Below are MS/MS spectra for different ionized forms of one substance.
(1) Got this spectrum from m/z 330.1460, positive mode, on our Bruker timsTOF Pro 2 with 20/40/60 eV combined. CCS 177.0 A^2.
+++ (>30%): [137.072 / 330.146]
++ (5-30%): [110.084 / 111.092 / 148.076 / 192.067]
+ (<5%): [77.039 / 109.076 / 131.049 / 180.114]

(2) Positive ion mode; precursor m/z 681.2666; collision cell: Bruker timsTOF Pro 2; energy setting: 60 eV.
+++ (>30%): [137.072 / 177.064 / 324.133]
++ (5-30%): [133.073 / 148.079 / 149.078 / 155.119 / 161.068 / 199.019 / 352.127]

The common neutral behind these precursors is 329.1387 from 330.1460 as [M+H]+; 329.1387 from 681.2666 as [2M+Na]+.
Molecular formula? C17H19N3O4
MS2 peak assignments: from the [M+H]+ precursor, 192.067 C10H10NO3+; 148.076 C9H10NO+; 137.072 C7H9N2O+; 111.092 C6H11N2+; 110.084 C6H10N2+
Annotation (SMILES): Cc1nn(C)c(C)c1C(=O)N1CCOc2ccccc2C1C(=O)O
